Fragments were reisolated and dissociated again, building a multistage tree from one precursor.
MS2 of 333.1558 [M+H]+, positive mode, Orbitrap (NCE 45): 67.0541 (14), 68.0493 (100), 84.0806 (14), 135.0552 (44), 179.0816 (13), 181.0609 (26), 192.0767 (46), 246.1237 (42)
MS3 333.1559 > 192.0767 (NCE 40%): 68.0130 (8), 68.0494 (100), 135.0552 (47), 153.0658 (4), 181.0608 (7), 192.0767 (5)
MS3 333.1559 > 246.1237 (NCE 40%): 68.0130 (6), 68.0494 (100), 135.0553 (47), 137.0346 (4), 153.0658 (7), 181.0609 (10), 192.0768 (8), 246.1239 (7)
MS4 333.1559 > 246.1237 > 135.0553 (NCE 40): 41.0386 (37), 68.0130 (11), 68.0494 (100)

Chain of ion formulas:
C16H21N4O4+ -(C7H11NO2)-> C9H10N3O2+
C16H21N4O4+ -(C3H5NO2)-> C13H16N3O2+ -(C6H9NO)-> C7H7N2O+
Formula	C16H20N4O4
Smiles	O=C(c1cc(=O)[nH]c(C2CC2)n1)N1CCC(N2CCOC2=O)CC1
